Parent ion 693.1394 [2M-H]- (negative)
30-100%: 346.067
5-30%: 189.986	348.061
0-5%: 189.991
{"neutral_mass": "347.0736", "formula": "C15H16ClF2NO4", "precursor_ion": "C30H31Cl2F4N2O8-", "fragments": "346.067 C15H15ClF2NO4-", "smiles": "O=C(NCC(C(=O)O)C1CCOCC1)c1ccc(F)c(Cl)c1F", "instrument": "Bruker timsTOF Pro 2", "collision_energy": "40 eV", "ccs": "243.2"}
